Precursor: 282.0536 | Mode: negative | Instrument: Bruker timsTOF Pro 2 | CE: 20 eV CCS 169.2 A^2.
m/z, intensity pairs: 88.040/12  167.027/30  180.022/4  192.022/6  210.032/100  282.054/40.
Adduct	[M-H]-
Formula	C13H14ClNO4
Fragments	210.032 C10H9ClNO2-, 192.022 C10H7ClNO-, 180.022 C9H7ClNO-, 167.027 C9H8ClO-, 88.040 C3H6NO2-
Smiles	O=C(O)CCNC(=O)C1COc2ccc(Cl)cc2C1
